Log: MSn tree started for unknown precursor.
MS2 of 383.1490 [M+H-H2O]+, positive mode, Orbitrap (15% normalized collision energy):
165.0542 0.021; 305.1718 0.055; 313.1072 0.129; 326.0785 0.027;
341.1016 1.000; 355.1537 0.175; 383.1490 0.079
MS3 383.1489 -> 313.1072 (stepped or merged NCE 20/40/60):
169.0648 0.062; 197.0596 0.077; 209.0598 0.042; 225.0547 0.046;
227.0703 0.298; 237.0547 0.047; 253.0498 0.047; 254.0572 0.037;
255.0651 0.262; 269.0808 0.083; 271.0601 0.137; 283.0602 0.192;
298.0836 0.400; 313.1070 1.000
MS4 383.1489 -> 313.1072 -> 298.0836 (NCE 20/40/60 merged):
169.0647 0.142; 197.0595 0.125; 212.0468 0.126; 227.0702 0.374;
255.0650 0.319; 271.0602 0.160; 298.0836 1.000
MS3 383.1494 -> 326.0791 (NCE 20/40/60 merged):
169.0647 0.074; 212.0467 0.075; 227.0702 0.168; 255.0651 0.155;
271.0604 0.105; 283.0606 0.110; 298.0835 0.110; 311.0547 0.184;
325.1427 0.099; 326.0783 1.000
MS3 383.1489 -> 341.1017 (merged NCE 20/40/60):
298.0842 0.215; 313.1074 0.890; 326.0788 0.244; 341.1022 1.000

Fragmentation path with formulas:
C22H23O6+ -(C4H6O)-> C18H17O5+ -(CH3)-> C17H14O5+
C22H23O6+ -(C4H9)-> C18H14O6+
C22H23O6+ -(C3H6)-> C19H17O6+
- What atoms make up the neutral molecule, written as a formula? C22H24O7
- Chemotaxonomic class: Tannins
- Biosynthetic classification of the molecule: Shikimates and Phenylpropanoids; Lignans
- Best-matching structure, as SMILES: COC1=C(OC)C(=O)C23C(=C1)CC(C)C2(C)C(O)c1cc2c(c(OC)c13)OCO2
- Give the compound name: Heteroclitin G
